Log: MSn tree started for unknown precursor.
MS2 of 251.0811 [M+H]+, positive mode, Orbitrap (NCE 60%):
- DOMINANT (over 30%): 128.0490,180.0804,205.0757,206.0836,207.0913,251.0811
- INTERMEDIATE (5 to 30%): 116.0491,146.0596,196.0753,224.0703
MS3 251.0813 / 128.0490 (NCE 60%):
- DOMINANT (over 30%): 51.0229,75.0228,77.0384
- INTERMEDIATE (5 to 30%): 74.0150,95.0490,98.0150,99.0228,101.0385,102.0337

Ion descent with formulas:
C15H11N2O2+, minus C6H5NO2 gives C9H6N+
Q: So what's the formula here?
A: C15H10N2O2
Q: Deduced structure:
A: O=C(O)c1cc(-c2cccnc2)nc2ccccc12
